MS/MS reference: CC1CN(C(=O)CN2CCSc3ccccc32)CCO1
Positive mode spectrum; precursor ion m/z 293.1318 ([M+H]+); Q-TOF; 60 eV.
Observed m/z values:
small peaks [≤ 5 %]:
77.0387 [C6H5+]
mid-size peaks [5–30 %]:
109.0108 [C6H5S+]; 130.0653 [C9H8N+]; 149.0297 [C8H7NS+]; 164.0529 [C9H10NS+]
big peaks [> 30 %]:
136.0218 [C7H6NS+]
CCS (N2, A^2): 169.6
